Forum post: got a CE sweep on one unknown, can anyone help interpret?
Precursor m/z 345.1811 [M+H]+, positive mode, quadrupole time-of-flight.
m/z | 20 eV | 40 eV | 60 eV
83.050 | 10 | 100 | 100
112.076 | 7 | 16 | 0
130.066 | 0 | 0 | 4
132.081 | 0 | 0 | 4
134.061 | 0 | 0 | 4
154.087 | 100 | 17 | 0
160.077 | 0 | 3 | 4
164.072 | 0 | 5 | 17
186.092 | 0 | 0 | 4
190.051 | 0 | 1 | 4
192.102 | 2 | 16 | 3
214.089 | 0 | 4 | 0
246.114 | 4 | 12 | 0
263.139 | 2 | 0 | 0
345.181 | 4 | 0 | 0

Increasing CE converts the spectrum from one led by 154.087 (C8H12NO2+) to one led by 83.050 (C5H7O+).
Formula	C19H24N2O4
Smiles	COC(=O)c1cccc2c1CCCN2C(=O)CCNC(=O)C1CC1C
